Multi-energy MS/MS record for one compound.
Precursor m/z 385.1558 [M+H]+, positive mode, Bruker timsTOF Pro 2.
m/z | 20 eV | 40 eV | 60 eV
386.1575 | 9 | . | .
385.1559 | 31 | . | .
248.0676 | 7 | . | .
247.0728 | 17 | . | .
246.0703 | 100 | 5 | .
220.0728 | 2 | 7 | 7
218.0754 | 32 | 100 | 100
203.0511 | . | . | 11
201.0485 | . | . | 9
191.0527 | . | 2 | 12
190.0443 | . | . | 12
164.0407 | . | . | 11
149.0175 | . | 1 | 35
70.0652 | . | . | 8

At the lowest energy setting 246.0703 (C12H12N3OS+) is the base peak; at the highest, 218.0754 (C11H12N3S+) is.
1. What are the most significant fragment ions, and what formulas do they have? 246.0703 C12H12N3OS+, 218.0754 C11H12N3S+, 190.0443 C9H8N3S+, 149.0175 C7H5N2S+
2. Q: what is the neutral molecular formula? C17H20N8OS
3. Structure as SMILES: Cc1cc2c(N3CCCC3C(=O)N3CCC(c4nn[nH]n4)C3)ncnc2s1
4. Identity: 5-[1-(1-{6-methylthieno[2,3-d]pyrimidin-4-yl}pyrrolidine-2-carbonyl)pyrrolidin-3-yl]-2H-1,2,3,4-tetrazole
